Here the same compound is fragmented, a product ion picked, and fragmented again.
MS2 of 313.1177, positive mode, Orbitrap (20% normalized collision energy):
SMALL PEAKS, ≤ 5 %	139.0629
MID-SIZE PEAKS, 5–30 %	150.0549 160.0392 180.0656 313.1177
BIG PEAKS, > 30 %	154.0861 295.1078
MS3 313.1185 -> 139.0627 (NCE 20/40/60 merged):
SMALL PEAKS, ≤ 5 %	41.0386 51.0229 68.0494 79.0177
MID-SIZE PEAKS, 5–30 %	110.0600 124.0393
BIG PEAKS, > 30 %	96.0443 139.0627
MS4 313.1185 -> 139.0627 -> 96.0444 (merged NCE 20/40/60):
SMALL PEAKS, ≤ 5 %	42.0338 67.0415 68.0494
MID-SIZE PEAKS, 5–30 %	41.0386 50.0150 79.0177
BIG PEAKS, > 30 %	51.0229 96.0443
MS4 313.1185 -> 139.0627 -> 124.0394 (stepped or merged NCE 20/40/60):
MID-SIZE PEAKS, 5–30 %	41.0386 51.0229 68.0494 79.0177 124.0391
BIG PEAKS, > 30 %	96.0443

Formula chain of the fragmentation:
C17H17N2O4+ -(C10H8NO2)-> C7H9NO2+ -(C2H3O)-> C5H6NO+
C17H17N2O4+ -(C10H8NO2)-> C7H9NO2+ -(CH3)-> C6H6NO2+
Question: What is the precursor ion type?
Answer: [M+H]+
Question: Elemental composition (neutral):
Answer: C17H16N2O4
Question: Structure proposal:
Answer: COc1ccc(OC)c(NC(=O)Cc2noc3ccccc23)c1
